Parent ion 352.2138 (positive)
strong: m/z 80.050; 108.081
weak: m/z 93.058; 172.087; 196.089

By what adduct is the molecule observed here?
[M+H]+
Which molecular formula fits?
C20H25N5O
Assign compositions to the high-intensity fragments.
108.081 C7H10N+, 80.050 C5H6N+
Canonical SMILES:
CCn1cccc1CN1CC(OC)CC1c1nc(-c2cccnc2)c[nH]1
Instrument:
Bruker timsTOF Pro 2
Which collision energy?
60 eV
Collision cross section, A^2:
183.5
